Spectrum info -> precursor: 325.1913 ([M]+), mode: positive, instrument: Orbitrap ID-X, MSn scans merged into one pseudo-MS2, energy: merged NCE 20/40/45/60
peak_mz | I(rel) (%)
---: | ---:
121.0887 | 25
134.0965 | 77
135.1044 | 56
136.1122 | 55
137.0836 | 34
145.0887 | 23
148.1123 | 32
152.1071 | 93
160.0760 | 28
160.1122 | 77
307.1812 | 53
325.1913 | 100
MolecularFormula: C20H25N2O2+
Annotate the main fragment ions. 307.1812 C20H23N2O+; 160.1122 C11H14N+; 152.1071 C9H14NO+; 148.1123 C10H14N+; 137.0836 C8H11NO+; 136.1122 C9H14N+; 135.1044 C9H13N+; 134.0965 C9H12N+
Which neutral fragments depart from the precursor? H2O (water) to 307.1812
Translate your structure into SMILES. CC=C1C[N+]2(C)C3CC1C(CO)C2Cc1c3[nH]c2ccc(O)cc12
Compound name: Spegatrine
Which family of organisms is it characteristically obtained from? Apocynaceae
